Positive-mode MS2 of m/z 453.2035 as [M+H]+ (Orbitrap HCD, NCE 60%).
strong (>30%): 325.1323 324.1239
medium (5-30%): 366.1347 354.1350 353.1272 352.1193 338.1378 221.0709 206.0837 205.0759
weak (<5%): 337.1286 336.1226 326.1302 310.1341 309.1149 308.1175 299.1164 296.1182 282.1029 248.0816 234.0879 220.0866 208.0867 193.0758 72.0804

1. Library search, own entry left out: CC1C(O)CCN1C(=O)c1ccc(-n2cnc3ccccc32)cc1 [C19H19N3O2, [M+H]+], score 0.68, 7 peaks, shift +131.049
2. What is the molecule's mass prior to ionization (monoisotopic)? 452.1961
3. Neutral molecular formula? C26H24N6O2
4. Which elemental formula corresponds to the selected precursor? C26H25N6O2+
5. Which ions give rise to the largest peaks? 366.1347 C22H16N5O+; 354.1350 C21H16N5O+; 352.1193 C21H14N5O+; 324.1239 C20H14N5+; 221.0709 C14H9N2O+; 206.0837 C14H10N2+; 205.0759 C14H9N2+; 193.0758 C13H9N2+
6. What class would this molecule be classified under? Diazanaphthalenes / Benzodiazines
7. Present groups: amide; aniline nitrogen; benzene ring; pyrazole; pyrimidine
8. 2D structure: CC(C)NC(=O)COc1cccc(-c2nc(Nc3ccc4[nH]ncc4c3)c3ccccc3n2)c1
